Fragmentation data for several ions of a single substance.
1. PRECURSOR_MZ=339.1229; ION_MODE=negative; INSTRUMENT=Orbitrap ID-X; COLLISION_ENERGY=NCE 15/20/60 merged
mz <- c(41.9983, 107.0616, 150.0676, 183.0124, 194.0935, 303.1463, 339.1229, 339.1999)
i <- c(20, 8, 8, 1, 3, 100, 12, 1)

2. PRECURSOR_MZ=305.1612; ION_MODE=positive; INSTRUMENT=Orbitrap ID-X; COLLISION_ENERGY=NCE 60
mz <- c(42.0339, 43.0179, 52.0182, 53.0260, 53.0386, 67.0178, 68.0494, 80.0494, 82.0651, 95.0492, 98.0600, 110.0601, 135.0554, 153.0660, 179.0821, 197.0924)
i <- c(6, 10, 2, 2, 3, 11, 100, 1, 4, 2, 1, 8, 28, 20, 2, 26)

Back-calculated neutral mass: 304.1535 from 339.1229 as [M+Cl]-; 304.1539 from 305.1612 as [M+H]+.
FORMULA: C15H20N4O3
FRAGMENTS: from the [M+Cl]- precursor, 303.1463 C15H19N4O3-, 150.0676 C7H8N3O-, 107.0616 C6H7N2-, 41.9983 CNO-
SMILES: Cc1noc(C)c1CNC(=O)c1n[nH]c2c1CC(C)OC2C
